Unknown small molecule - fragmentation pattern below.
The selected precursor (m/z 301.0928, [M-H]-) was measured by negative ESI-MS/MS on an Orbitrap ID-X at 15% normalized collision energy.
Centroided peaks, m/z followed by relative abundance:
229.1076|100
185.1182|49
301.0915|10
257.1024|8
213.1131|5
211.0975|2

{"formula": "C13H18O8", "smiles": "C=C(C(=O)O)C(CCCCCCOC(=O)C(=O)O)C(=O)O"}
